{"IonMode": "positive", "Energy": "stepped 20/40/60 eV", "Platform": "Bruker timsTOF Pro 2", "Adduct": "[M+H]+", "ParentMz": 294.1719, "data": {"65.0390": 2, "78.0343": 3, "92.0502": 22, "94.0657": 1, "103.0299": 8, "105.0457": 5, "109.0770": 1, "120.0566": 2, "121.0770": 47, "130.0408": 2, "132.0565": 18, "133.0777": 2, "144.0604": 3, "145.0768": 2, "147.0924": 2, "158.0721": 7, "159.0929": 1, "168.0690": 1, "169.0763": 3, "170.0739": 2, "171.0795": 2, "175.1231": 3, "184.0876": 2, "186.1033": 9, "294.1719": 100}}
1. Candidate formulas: C14H20FN5O (-1.9 ppm), C17H19N5 (+2.0 ppm), C9H23N7O2S (+4.2 ppm), C16H23NO4 (+6.5 ppm), C13H25ClFN3O (-8.2 ppm); 15 CHNOPSFCl formulas within 10 ppm
2. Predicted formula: C17H19N5
3. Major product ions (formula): 132.0565 C7H6N3+; 121.0770 C7H9N2+; 92.0502 C6H6N+
4. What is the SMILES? Cc1cccc(NCC2CCN(c3ncccc3C#N)C2)n1
